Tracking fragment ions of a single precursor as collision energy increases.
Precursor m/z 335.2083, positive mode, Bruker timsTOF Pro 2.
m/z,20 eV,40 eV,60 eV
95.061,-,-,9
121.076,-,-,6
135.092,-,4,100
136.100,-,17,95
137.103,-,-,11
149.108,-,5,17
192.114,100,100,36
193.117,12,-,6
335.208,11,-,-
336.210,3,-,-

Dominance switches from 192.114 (C10H14N3O+) to 135.092 (C8H11N2+) across the collision energy range.
Ionization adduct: [M+H]+
What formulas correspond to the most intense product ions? 192.114 C10H14N3O+, 149.108 C9H13N2+, 136.100 C8H12N2+, 135.092 C8H11N2+
Q: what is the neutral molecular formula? C17H26N4O3
Molecular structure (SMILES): Cc1cn2c(n1)C(CNC(=O)N1CC(C)CC(C(=O)O)C1)CCC2
